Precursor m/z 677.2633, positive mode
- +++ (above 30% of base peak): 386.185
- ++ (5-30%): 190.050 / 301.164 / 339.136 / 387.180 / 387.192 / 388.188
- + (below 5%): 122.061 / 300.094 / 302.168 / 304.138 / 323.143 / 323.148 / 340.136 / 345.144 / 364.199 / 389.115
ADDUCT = [2M+H]+
FORMULA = C19H18N2O4
PRECURSOR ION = C38H37N4O8+
FRAGMENTS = 339.136 C19H19N2O4+; 122.061 C7H8NO+
SMILES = Cc1cc(C(=O)Nc2ccc(OCC(=O)O)c3ccccc23)c(C)[nH]1
INSTRUMENT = Bruker timsTOF Pro 2
COLLISION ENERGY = 40 eV
CCS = 252.8
